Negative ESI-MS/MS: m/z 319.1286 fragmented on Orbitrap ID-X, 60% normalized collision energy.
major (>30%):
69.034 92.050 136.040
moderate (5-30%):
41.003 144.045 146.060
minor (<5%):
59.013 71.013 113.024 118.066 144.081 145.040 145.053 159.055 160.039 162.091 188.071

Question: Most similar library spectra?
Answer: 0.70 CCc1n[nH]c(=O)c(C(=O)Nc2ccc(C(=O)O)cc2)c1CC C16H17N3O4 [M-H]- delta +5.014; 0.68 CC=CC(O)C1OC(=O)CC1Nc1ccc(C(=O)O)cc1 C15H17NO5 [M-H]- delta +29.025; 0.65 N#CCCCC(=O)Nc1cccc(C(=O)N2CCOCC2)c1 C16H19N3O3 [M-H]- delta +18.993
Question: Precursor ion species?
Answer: [M-H]-
Question: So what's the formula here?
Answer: C16H20N2O5
Question: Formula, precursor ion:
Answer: C16H19N2O5-
Question: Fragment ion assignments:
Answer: 162.091 C10H12NO-; 159.055 C9H7N2O-; 146.060 C9H8NO-; 145.040 C8H5N2O-; 144.045 C9H6NO-; 92.050 C6H6N-; 69.034 C4H5O-; 41.003 C2HO-
Question: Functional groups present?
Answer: carboxylic acid, amide, benzene ring, morpholine
Question: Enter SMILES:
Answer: O=C(O)CCCC(=O)Nc1ccccc1C(=O)N1CCOCC1
Question: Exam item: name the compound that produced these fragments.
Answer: 5-[2-(4-morpholinylcarbonyl)anilino]-5-oxopentanoic acid
